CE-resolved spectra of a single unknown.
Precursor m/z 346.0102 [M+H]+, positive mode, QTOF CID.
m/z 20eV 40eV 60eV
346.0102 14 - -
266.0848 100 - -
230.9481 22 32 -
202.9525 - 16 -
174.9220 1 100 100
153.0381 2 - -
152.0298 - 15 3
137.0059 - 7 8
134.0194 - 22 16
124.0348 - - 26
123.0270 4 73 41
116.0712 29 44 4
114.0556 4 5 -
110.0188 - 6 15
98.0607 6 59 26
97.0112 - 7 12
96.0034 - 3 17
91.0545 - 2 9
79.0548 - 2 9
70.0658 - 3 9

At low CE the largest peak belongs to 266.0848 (C13H16NO3S+); by high CE, 174.9220 (C5H4BrS+) is largest.
fragments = 266.0848 C13H16NO3S+; 230.9481 C8H8BrOS+; 202.9525 C7H8BrS+; 174.9220 C5H4BrS+; 152.0298 C8H8OS+; 134.0194 C8H6S+; 124.0348 C7H8S+; 123.0270 C7H7S+
formula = C13H16BrNO3S
name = 1-[4-(5-bromothiophen-2-yl)butanoyl]pyrrolidine-3-carboxylic acid
smiles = O=C(O)C1CCN(C(=O)CCCc2ccc(Br)s2)C1
